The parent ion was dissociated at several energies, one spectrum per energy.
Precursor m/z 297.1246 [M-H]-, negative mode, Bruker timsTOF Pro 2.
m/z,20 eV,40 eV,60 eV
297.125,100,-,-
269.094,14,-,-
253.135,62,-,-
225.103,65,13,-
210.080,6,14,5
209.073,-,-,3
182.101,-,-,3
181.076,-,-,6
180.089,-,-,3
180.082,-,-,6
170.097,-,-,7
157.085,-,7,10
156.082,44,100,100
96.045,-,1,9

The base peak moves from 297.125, C17H17N2O3-, at the lowest energy to 156.082, C11H10N-, at the highest.
- Assign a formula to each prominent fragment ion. 269.094 C15H13N2O3-, 253.135 C16H17N2O-, 225.103 C14H13N2O-, 210.080 C13H10N2O-, 156.082 C11H10N-
- Neutral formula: C17H18N2O3
- SMILES: Cc1ccc2nc(C)c(C(=O)NC3(C(=O)O)CCC3)cc2c1
